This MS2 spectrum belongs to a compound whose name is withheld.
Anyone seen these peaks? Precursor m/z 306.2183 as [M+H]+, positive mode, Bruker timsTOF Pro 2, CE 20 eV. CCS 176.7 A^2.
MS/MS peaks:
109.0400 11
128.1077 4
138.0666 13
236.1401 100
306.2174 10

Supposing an [M+H]+ ion, M works out to 306.2183 - 1.0073 = 305.2110 Da.
10 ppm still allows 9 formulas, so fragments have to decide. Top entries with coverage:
C10H27N9S 0.0 ppm, 81%
C17H27N3O2 +2.3 ppm, 100%
C15H32NO3P -3.1 ppm, 100%
C16H32ClNO2 -3.7 ppm, 100%
C12H28ClN7 +5.1 ppm, 100%
Fragments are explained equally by C17H27N3O2 and C12H28ClN7; identified formula C17H27N3O2 (+2.3 ppm, RDBE 6).
Peak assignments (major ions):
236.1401 C12H18N3O2+, loss of C5H10
138.0666 C6H8N3O+, loss of C11H20O
128.1077 C7H14NO+, loss of C10H14N2O
109.0400 C5H5N2O+, loss of C12H23NO
Cleavage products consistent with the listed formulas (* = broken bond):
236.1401 *n1nc(C)cc1C(=O)N1CC(C2CCOC2)C1
128.1077 *N1CC(C2CCOC2)C1
109.0400 *C(=O)c1cc(C)nn1*
Output: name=3-methyl-5-[3-(oxolan-3-yl)azetidine-1-carbonyl]-1-(pentan-3-yl)-1H-pyrazole; formula=C17H27N3O2; smiles=CCC(CC)n1nc(C)cc1C(=O)N1CC(C2CCOC2)C1
